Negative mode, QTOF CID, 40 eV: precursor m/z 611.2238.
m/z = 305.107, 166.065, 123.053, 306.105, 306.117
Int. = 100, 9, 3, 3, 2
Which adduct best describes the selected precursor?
[2M-H]-
Determine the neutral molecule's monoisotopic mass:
306.1150
Which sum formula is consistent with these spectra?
C14H18N4O2S
Q: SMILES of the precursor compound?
N(CC(C)c1ncc(C)s1)C(=O)Nc1c[nH]c(=O)c(C)c1
